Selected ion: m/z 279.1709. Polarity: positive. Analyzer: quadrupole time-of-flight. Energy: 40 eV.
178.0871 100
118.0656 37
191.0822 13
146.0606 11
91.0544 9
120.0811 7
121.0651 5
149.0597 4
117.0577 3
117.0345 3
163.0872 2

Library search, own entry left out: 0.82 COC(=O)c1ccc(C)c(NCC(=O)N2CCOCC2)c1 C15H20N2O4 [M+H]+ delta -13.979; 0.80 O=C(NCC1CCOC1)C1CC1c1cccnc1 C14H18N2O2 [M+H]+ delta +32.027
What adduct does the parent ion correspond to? [M+H]+
Which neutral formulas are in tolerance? C8H22N8OS (-0.4 ppm), C15H22N2O3 (+2.1 ppm), C13H19FN6 (-6.8 ppm), C15H25ClF2 (+8.4 ppm); 12 CHNOPSFCl formulas within 10 ppm
So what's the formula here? C15H22N2O3
Label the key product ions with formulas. 191.0822 C10H11N2O2+; 178.0871 C10H12NO2+; 146.0606 C9H8NO+; 118.0656 C8H8N+; 91.0544 C7H7+
Structure, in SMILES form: COC(=O)c1ccc(C)c(NCC(=O)NC(C)(C)C)c1
Any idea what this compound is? methyl 3-{[(tert-butylcarbamoyl)methyl]amino}-4-methylbenzoate
